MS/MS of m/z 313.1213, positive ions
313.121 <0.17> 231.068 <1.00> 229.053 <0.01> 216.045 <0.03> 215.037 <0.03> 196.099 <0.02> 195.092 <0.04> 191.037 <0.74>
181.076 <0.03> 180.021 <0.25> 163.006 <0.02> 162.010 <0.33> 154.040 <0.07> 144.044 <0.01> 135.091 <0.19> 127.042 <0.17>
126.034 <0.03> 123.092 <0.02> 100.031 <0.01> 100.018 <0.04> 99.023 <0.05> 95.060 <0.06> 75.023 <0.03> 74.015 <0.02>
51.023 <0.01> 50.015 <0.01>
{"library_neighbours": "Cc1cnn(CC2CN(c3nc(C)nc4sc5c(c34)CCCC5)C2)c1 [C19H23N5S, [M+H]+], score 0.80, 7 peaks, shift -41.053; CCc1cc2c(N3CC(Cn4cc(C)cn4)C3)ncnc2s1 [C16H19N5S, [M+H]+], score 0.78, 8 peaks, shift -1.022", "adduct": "[M+H]+", "neutral_mass": "312.1142", "formula": "C17H17ClN4", "fragments": "231.068 C13H12ClN2+, 191.037 C10H8ClN2+, 162.010 C9H5ClN+", "smiles": "Cc1cnn(CC2CN(c3ccc4cc(Cl)ccc4n3)C2)c1", "instrument": "Orbitrap ID-X, MSn scans merged into one pseudo-MS2", "collision_energy": "merged NCE 20/40/45/60"}
